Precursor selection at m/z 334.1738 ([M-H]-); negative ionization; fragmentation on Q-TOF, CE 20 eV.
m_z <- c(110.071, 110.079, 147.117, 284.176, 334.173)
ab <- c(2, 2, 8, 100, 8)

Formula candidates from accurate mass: C18H23F2N3O (+0.5 ppm), C14H30N3O2PS (+4.3 ppm), C13H26FN5O2S (+5.8 ppm), C16H31ClNO2P (+8.9 ppm), C10H24F3N5O4 (+9.1 ppm); 27 CHNOPSFCl formulas within 10 ppm
Identify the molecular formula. C18H23F2N3O
Top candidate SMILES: CCC(C)C(C(=O)NCCc1nccn1C(F)F)c1ccccc1
